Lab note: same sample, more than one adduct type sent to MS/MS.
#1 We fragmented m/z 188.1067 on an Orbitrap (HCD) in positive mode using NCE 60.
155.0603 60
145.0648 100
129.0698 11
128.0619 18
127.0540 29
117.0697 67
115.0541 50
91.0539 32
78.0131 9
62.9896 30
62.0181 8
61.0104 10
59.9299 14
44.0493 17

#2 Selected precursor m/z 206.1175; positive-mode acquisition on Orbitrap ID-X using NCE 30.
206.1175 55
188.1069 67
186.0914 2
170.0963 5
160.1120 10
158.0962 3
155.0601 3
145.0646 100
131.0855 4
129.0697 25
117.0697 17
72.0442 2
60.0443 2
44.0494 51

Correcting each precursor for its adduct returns 205.1100 from 188.1067 as [M+H-H2O]+; 205.1102 from 206.1175 as [M+H]+.
Give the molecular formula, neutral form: C12H15NO2. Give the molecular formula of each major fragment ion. from the [M+H]+ precursor, 188.1069 C12H14NO+, 145.0646 C10H9O+, 129.0697 C10H9+, 117.0697 C9H9+, 44.0494 C2H6N+. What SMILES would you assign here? CN1CC(C(=O)O)C(c2ccccc2)C1. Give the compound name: 1-methyl-4-phenylpyrrolidine-3-carboxylic acid.
